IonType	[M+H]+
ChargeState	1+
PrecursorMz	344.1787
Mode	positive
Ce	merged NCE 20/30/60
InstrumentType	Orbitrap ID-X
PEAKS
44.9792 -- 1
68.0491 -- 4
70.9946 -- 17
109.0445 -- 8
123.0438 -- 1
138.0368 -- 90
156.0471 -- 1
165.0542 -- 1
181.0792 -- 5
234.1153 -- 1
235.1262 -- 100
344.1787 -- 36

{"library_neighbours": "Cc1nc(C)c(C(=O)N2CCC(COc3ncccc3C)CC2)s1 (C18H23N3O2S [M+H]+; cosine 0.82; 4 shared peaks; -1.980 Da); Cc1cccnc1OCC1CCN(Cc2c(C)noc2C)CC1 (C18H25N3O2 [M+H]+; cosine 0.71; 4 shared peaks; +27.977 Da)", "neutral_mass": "343.1718", "candidate_formulas": "C19H25N3OS (-1.2 ppm), C13H24F3N3O4 (-1.4 ppm), C16H23F2N3O3 (+2.0 ppm); 20 CHNOPSFCl formulas within 5 ppm", "formula": "C19H25N3OS", "fragments": "235.1262 C13H19N2S+, 181.0792 C9H13N2S+, 138.0368 C7H8NS+", "rdbe": "9", "smiles": "Cc1cccc(OCC2CCCN(Cc3csc(C4CC4)n3)C2)n1"}
